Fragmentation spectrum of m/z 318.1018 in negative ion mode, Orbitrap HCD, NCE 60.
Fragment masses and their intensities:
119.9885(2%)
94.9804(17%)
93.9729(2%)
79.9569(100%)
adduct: [M-H]-
neutral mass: 319.1090
fragments: 94.9804 CH3O3S-; 79.9569 O3S-
formula: C13H21NO6S
class: Benzene and substituted derivatives / Methoxybenzenes
name: DAOS
smiles: CCN(CC(O)CS(=O)(=O)O)c1cc(OC)cc(OC)c1
